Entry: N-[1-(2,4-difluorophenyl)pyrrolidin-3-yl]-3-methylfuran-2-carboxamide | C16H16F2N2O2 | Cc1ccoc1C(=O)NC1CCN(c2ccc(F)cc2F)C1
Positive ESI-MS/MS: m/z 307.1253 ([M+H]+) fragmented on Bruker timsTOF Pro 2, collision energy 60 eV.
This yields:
81.0337 (8) "C5H5O+"
95.0292 (8) "C6H4F+"
109.0288 (100) "C6H5O2+"
113.0201 (21) "C6H3F2+"
120.0250 (14)
127.0359 (7) "C7H5F2+"
140.0313 (44) "C7H4F2N+"
142.0470 (12) "C7H6F2N+"
